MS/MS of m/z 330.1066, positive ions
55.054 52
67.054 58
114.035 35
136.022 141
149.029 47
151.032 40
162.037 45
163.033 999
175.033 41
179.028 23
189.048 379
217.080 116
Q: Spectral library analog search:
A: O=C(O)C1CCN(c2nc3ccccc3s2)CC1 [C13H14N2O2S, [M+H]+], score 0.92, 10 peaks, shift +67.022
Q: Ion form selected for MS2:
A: [M+H]+
Q: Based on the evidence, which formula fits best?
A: C17H16FN3OS
Q: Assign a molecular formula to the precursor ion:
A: C17H17FN3OS+
Q: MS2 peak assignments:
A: 217.080 C12H13N2S+, 189.048 C10H9N2S+, 175.033 C9H7N2S+, 163.033 C8H7N2S+, 162.037 C9H8NS+, 136.022 C7H6NS+, 67.054 C5H7+, 55.054 C4H7+
Q: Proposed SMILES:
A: Fc1ccc(OCC2CCN(c3nc4ccccc4s3)C2)nc1
Q: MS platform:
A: Orbitrap ID-X
Q: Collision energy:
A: NCE 60%
